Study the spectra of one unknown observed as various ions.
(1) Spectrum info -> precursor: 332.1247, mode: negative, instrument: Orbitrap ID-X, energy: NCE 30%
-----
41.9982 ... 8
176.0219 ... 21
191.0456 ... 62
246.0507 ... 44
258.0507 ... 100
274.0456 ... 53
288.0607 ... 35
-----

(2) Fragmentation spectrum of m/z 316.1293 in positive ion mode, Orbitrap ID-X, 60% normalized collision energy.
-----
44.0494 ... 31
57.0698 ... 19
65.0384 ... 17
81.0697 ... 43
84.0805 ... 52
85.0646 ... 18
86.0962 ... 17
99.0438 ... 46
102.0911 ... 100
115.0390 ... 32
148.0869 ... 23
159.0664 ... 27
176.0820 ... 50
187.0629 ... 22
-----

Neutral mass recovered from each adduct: 333.1320 from 332.1247 as [M-H]-; 333.1326 from 316.1293 as [M+H-H2O]+.
Give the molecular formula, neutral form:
C16H19N3O5
Which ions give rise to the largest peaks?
from the [M+H-H2O]+ precursor, 176.0820 C9H10N3O+, 102.0911 C5H12NO+, 99.0438 C5H7O2+, 84.0805 C5H10N+, 44.0494 C2H6N+
Structural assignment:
COC1=Cc2c(nc3n(c2=O)C(C)C(=O)NC3(O)C(C)C)OC=C1
